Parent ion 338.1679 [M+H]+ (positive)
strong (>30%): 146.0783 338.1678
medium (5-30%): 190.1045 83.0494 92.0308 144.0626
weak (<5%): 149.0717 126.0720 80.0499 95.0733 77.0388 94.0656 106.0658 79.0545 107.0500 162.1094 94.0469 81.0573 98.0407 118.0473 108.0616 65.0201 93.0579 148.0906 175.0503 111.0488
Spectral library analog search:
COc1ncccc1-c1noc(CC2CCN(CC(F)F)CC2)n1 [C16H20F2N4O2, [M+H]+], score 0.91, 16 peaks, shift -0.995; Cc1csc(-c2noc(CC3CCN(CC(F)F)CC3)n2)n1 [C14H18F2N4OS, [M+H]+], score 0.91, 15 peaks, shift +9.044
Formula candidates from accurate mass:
C12H27N5O2S2 (0.0 ppm), C17H21F2N3O2 (+1.3 ppm), C14H28ClN3O2S (+4.6 ppm); 37 CHNOPSFCl formulas within 10 ppm
Composition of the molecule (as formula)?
C17H21F2N3O2
Peak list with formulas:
146.0783 C7H10F2N+, 92.0308 C3H4F2N+, 80.0499 C5H6N+
Propose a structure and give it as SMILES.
COc1cccc(-c2noc(CC3CCN(CC(F)F)CC3)n2)c1
MS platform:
Bruker timsTOF Pro 2
Which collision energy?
20/40/60 eV combined
Collision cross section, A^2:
174.2
